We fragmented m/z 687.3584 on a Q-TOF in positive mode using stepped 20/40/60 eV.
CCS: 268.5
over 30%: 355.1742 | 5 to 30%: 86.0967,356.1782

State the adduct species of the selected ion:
[2M+Na]+
What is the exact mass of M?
332.1848
Which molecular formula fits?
C17H24N4O3
Identify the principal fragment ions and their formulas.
355.1742 C17H24N4NaO3+, 86.0967 C5H12N+
Any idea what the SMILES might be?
COc1ccccc1C(NC(=O)CN(C)C(C)C)c1noc(C)n1
